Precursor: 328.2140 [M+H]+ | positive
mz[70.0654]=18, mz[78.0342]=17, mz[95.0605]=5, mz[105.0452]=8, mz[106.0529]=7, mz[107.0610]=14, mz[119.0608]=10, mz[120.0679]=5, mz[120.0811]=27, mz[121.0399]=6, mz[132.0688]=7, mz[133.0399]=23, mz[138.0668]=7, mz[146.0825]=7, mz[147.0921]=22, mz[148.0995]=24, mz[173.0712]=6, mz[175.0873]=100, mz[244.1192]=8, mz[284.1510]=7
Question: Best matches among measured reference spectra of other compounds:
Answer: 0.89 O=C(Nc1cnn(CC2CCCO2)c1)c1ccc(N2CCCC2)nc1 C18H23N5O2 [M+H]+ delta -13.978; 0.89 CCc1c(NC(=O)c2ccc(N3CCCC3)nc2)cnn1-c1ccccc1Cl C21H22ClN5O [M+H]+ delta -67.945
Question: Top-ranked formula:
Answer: C18H25N5O
Question: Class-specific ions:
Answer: 70.0654 = pyrrolinium (proline/pyrrolidine immonium)
Question: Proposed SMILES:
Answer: Cc1nn(C(C)C)c(C)c1NC(=O)c1ccc(N2CCCC2)nc1
Question: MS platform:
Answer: Bruker timsTOF Pro 2
Question: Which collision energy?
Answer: 60 eV
Question: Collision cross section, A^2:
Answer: 192.9
